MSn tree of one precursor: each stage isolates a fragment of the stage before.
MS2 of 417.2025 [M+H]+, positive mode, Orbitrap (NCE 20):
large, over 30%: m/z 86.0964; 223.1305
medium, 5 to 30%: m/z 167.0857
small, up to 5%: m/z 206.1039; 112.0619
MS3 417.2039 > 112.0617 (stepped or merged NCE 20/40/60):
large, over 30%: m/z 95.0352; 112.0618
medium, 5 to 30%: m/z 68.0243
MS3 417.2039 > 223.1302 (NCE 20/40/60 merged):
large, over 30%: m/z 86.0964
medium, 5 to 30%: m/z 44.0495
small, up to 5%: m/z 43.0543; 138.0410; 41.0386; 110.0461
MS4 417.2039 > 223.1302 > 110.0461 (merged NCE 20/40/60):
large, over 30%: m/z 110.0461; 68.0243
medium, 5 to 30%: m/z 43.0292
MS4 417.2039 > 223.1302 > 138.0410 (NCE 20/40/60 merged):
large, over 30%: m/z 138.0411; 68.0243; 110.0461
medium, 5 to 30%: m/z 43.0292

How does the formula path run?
C23H25N6O2+ -(C14H10O)-> C9H15N6O+ -(C6H11NO)-> C3H4N5+
C23H25N6O2+ -(C14H10O)-> C9H15N6O+ -(C5H11N)-> C4H4N5O+
Formula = C23H24N6O2
Smiles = c1cc(CC(=O)NC(CC(C)C)c2nc(-c3ncn[nH]3)no2)ccc1-c1ccccc1
